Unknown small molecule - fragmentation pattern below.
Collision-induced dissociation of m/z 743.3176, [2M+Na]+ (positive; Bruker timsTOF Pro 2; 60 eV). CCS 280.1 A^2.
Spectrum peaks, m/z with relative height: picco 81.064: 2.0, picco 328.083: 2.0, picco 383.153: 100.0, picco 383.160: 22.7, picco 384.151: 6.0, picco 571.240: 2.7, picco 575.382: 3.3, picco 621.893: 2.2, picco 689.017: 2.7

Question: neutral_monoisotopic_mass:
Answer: 360.1649
Question: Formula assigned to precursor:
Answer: C40H44F4N4NaO4+
Question: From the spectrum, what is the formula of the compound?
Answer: C20H22F2N2O2
Question: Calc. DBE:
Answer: 10
Question: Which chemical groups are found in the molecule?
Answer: amide; methoxy; tertiary amine; benzene ring; piperazine; aryl fluoride
Question: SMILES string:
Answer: COc1ccc(F)cc1C(=O)N1CCN(C(C)c2cccc(F)c2)CC1
